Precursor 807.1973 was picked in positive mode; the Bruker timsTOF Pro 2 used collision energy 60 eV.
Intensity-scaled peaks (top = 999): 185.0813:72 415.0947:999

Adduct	[2M+Na]+
Formula	C18H20N2O6S
Smiles	C(=O)(O)c1ccc(NS(=O)(=O)c2cc(CCNC(C)=O)ccc2OC)cc1
